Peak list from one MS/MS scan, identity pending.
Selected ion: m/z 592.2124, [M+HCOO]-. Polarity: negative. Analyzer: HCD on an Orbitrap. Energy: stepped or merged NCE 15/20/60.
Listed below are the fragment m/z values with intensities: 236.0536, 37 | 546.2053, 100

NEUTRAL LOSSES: CH2O2 (formic acid from the adduct) to 546.2053
FORMULA: C30H33N3O5S
SMILES: c12ccc(NC(=O)CN3CC(C)OC(C)C3)cc1Cc1cccc(-c3cc(=O)cc(N4CCOCC4)o3)c1S2
